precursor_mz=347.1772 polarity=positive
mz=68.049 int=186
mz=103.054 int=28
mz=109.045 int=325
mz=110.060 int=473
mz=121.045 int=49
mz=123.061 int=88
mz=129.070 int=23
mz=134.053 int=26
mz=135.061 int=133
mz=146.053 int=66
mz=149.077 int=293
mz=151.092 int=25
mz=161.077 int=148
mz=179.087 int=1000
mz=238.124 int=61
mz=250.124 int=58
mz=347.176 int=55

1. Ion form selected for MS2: [M+H]+
2. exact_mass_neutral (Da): 346.1693
3. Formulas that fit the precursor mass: C19H23FN2O3 (+1.9 ppm), C11H28ClFN6OS (-5.4 ppm), C10H27ClN6O5 (-9.3 ppm), C9H27FN8OS2 (-9.8 ppm); 57 CHNOPSFCl formulas within 10 ppm
4. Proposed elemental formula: C19H23FN2O3
5. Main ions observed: 179.087 C11H12FO+, 149.077 C10H10F+, 110.060 C6H8NO+, 109.045 C7H6F+, 68.049 C4H6N+
6. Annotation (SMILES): Cc1noc(C)c1CN(C)C(=O)C1(c2cccc(F)c2)CCOCC1
7. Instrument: Bruker timsTOF Pro 2
8. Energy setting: 20/40/60 eV combined
9. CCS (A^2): 178.5
